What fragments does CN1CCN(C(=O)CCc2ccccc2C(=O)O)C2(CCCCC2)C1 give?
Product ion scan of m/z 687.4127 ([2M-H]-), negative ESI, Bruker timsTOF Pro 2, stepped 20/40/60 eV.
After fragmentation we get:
strong (>30%): 343.201 [C20H27N2O3-]
medium (5-30%): 131.050 [C9H7O-] 299.213 [C19H27N2O-]
